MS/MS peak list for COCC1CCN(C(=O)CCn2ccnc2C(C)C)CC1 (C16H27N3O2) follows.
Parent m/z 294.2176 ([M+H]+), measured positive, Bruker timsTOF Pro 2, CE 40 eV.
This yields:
dominant: 184.134 [C10H18NO2+]
intermediate: 81.070 [C6H9+], 96.081 [C6H10N+], 124.076 [C7H10NO+], 156.103 [C8H14NO2+], 156.139 [C9H18NO+]
minor: 79.054 [C6H7+], 82.065 [C5H8N+], 88.040, 95.051 [C6H7O+], 113.096 [C7H13O+]
CCS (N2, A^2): 175.3
